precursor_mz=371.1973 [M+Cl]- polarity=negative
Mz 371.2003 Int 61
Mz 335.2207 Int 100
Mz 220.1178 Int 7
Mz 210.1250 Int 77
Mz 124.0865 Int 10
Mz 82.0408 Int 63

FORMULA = C16H28N6O2
FRAGMENTS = 335.2207 C16H27N6O2-; 210.1250 C10H16N3O2-; 124.0865 C6H10N3-; 82.0408 C3H4N3-
NEUTRAL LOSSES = ClH (hydrogen chloride) to 335.2207
SMILES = C1CN(CCCNC(=O)Nc2ccnn2C(C)C)CCC1C(N)=O
INSTRUMENT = Bruker timsTOF Pro 2
COLLISION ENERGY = 20/40/60 eV combined
CCS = 187.2
